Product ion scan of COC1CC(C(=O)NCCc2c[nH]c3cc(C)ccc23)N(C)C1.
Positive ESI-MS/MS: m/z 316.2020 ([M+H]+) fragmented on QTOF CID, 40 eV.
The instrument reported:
0-5%: m/z 143.0735 [C10H9N+]
5-30%: m/z 158.0975 [C11H12N+]
30-100%: m/z 114.0921 [C6H12NO+] / 82.0658 [C5H8N+]
